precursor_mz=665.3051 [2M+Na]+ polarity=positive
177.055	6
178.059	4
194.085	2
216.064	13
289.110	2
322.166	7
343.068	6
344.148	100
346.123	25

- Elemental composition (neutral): C17H23NO5
- Give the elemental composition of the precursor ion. C34H46N2NaO10+
- Report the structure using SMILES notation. CC(C)C(C)(CC(=O)O)NC(=O)c1ccc2c(c1)OCCCO2
- What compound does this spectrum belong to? 3-[(3,4-dihydro-2H-1,5-benzodioxepin-7-yl)formamido]-3,4-dimethylpentanoic acid
- Instrument: Bruker timsTOF Pro 2
- Energy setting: stepped 20/40/60 eV
- Collision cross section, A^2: 248.1
